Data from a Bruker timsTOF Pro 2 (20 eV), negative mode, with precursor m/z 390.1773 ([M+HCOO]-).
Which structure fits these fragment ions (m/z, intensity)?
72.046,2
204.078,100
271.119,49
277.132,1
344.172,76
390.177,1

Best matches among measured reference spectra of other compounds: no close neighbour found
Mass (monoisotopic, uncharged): 345.1801
Formula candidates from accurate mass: C17H26ClF2N3 (+2.2 ppm), C17H23N5O3 (-2.9 ppm), C13H27N7S2 (+6.3 ppm), C12H23N7O5 (+8.8 ppm); 36 CHNOPSFCl formulas within 10 ppm
Which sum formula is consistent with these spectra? C17H23N5O3
Assign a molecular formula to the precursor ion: C18H24N5O5-
Determine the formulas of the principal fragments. 344.172 C17H22N5O3-, 271.119 C14H15N4O2-, 204.078 C10H10N3O2-
Suggested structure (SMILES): CNC(=O)CC1(O)CCCN(C(=O)c2cnn(C)c2-n2cccc2)C1
Library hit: 2-{3-hydroxy-1-[1-methyl-5-(1H-pyrrol-1-yl)-1H-pyrazole-4-carbonyl]piperidin-3-yl}-N-methylacetamide
